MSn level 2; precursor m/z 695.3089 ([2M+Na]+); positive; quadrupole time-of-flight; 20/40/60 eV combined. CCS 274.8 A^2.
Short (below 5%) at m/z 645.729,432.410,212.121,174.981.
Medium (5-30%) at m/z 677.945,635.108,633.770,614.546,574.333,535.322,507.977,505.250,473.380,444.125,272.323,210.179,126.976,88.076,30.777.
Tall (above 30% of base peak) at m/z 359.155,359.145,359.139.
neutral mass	336.1605
formula	C18H25ClN2O2
precursor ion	C36H50Cl2N4NaO4+
smiles	c1cc(CC(=O)N2CCC(CO)(NCC3CC3)CC2)ccc1Cl
